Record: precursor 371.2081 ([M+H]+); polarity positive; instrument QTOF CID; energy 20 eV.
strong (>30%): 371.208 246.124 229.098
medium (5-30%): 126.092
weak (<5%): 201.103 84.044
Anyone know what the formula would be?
C20H26N4O3
Structure, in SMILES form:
CCCOc1cn(-c2ccccc2)nc1C(=O)NC1CC(=O)N(C(C)C)C1
